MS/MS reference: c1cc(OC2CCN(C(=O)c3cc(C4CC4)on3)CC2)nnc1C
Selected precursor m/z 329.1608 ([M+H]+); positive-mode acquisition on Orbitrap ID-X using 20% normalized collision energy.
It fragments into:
<m_z>55.054 67.054 69.033 84.081 110.060 111.055 153.066 165.066 219.113</m_z>
<RelativeIntensity>2 11 6 5 14 11 5 54 100</RelativeIntensity>
